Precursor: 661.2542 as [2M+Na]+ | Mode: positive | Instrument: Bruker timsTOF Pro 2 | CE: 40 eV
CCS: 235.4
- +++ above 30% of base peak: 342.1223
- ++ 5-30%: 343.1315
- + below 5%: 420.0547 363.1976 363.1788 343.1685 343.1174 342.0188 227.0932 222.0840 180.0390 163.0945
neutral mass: 319.1332
formula: C16H18FN3O3
smiles: O=C1CN(CC(=O)NC2(c3ccc(F)cc3)CCCC2)C(=O)N1
